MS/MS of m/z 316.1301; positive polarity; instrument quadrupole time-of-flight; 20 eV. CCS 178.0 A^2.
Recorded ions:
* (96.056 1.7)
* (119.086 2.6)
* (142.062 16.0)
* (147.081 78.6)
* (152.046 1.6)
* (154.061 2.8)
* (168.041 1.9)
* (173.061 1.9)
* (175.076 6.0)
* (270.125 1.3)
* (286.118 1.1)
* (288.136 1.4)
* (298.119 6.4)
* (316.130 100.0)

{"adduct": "[M+H]+", "formula": "C16H17N3O4", "smiles": "O=C(Nc1ccn(CC(=O)O)n1)C1COc2cc(C)c(C)cc21"}
